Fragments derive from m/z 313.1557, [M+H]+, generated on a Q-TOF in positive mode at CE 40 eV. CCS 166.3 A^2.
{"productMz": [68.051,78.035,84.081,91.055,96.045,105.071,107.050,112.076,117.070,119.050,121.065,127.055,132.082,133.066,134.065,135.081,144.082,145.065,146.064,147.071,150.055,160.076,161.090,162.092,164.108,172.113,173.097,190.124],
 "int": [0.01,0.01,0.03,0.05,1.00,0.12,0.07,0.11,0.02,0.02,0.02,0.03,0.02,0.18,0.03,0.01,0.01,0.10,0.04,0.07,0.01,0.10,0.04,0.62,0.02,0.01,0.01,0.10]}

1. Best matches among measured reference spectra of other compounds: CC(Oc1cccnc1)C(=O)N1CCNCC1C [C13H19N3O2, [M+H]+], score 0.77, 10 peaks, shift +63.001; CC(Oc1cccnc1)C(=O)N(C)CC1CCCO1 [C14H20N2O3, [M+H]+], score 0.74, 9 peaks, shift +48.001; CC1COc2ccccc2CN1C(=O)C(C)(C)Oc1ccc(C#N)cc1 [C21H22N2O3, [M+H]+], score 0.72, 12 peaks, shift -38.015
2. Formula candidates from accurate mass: C11H26ClN4O2P (+0.7 ppm), C18H20N2O3 (+3.3 ppm), C13H18F2N6O (-8.3 ppm); 37 CHNOPSFCl formulas within 10 ppm
3. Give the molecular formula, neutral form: C18H20N2O3
4. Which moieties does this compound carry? amide; benzene ring; pyridine
5. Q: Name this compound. 1-(3-methyl-2,3,4,5-tetrahydro-1,4-benzoxazepin-4-yl)-2-(pyridin-3-yloxy)propan-1-one
6. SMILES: c1cccc2c1CN(C(=O)C(C)Oc1cccnc1)C(C)CO2
